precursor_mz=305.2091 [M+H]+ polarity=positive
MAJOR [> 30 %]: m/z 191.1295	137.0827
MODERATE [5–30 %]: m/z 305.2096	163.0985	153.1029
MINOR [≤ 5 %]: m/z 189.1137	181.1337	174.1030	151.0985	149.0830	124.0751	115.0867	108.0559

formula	C15H24N6O
smiles	C1CN(c2cc(C)nc(N)n2)CCC1N1CCN(CC)C1=O
instrument	Bruker timsTOF Pro 2
collision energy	40 eV
ccs	178.3
